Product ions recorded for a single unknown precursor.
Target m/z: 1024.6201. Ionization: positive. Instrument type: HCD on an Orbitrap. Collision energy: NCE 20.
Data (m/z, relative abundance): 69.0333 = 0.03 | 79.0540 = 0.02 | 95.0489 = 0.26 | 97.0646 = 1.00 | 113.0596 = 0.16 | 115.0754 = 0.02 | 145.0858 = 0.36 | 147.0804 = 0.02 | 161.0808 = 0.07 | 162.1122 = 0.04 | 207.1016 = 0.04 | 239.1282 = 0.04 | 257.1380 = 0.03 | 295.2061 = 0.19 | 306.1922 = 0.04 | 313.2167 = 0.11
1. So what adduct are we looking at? [M+NH4]+
2. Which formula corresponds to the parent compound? C54H86O17
3. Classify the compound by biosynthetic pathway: Terpenoids / Steroids
4. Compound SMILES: CC=C(C)C(=O)OC1CC2C(CC=C3CC(OC4CC(OC)C(OC5CC(OC)C(OC6CC(OC)C(OC7CC(OC)C(O)C(C)O7)C(C)O6)C(C)O5)C(C)O4)CCC32C)C2(O)CCC(C(C)=O)C12C
